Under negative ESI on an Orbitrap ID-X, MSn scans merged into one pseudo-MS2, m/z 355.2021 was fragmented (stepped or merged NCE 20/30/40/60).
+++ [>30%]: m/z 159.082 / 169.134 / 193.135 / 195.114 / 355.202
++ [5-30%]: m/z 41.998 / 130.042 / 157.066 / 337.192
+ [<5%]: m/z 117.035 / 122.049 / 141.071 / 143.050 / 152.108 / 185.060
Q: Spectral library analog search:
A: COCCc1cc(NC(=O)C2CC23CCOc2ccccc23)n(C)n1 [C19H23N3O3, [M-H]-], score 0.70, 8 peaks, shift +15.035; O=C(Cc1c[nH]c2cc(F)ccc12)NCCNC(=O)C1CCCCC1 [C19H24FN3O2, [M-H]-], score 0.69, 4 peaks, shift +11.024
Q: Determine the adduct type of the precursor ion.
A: [M-H]-
Q: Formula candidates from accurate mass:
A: C18H32ClF3O (0.0 ppm), C11H26F2N8O3 (-0.6 ppm), C16H29ClN6O (+0.7 ppm), C21H28N2O3 (-1.7 ppm); 21 CHNOPSFCl formulas within 5 ppm
Q: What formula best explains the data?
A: C21H28N2O3
Q: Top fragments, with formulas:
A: 193.135 C11H17N2O-; 169.134 C9H17N2O-; 159.082 C11H11O-
Q: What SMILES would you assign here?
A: C12(CCOc3ccccc31)CC2C(=O)NC1(C(N)=O)CCC(C)(C)CC1
